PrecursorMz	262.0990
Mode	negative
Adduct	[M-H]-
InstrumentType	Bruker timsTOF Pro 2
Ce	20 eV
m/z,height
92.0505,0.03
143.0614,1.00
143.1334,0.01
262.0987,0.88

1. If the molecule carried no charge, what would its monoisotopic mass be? 263.1059
2. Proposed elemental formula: C16H13N3O
3. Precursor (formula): C16H12N3O-
4. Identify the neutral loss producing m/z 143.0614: C7H5NO
5. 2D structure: O=C(Nc1ccccc1)c1c[nH]nc1-c1ccccc1
